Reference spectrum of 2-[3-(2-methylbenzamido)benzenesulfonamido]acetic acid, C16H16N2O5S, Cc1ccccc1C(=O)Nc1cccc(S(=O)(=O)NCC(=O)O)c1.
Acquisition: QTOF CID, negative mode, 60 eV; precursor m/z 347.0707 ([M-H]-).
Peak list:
210.092 | 8; 209.086 | 7; 197.001 | 5; 171.023 | 7; 134.062 | 100; 134.024 | 5; 133.040 | 10; 90.035 | 7
